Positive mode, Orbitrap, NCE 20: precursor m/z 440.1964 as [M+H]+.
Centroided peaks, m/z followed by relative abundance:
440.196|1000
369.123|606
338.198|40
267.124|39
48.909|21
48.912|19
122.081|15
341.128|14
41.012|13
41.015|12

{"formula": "C22H26ClN7O", "smiles": "O=C(C1CCCN(c2ccc3[nH]c(C4(n5cc(Cl)cn5)CC4)nc3n2)C1)N1CCCC1"}
